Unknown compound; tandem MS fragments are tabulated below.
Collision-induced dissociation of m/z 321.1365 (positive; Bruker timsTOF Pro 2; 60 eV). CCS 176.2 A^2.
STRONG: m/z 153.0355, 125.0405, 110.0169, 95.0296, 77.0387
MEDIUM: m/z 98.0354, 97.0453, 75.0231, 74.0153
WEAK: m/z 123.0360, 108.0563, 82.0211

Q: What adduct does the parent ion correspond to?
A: [M+H]+
Q: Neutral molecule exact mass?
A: 320.1285
Q: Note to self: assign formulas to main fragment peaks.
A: 153.0355 C8H6FO2+, 125.0405 C7H6FO+, 97.0453 C6H6F+, 95.0296 C6H4F+, 77.0387 C6H5+
Q: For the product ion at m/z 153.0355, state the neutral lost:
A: C7H12N4O
Q: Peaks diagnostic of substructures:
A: 77.0387 = phenyl
Q: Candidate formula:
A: C15H17FN4O3
Q: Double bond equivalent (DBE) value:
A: 9
Q: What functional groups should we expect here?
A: amide; methoxy; benzene ring; aryl fluoride
Q: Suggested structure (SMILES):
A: COc1ccc(C(=O)NCC2CCC(c3ncn[nH]3)O2)cc1F
Q: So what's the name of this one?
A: 3-fluoro-4-methoxy-N-{[(2R,5S)-5-(1H-1,2,4-triazol-5-yl)oxolan-2-yl]methyl}benzamide
